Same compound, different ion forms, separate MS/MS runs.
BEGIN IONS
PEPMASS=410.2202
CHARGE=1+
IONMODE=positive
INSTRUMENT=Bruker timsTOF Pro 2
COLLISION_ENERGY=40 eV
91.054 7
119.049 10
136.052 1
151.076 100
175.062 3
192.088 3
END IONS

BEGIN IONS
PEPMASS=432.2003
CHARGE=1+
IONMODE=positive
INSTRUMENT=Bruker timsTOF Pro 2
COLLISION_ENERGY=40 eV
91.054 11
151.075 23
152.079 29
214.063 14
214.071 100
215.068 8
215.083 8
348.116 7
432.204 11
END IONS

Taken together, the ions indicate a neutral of 409.2129 from 410.2202 as [M+H]+; 409.2111 from 432.2003 as [M+Na]+.
1. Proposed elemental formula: C22H27N5O3
2. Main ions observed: from the [M+Na]+ precursor, 215.068 C11H12NaO3+; 214.071 C8H9N5NaO+; 151.075 C9H11O2+; 91.054 C7H7+
3. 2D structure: COc1cc(C(C)NC(=O)c2nc3nc(C)cc(C)n3n2)ccc1OC1CCCC1
